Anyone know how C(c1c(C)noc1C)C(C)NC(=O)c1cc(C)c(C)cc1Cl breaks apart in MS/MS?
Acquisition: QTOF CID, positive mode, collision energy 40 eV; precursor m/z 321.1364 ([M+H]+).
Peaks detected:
peak 81.0580 2
peak 95.0735 3
peak 96.0814 11
peak 103.0548 6
peak 138.0922 7
peak 139.0314 16
peak 167.0266 100
